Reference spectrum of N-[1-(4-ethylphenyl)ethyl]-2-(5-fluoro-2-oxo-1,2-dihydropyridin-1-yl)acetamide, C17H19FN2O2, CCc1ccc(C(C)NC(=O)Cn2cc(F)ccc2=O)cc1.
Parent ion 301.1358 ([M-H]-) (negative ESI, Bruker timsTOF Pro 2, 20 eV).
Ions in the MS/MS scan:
strong (>30%): 106.0299 126.0353 301.1364
medium (5-30%): 99.0250
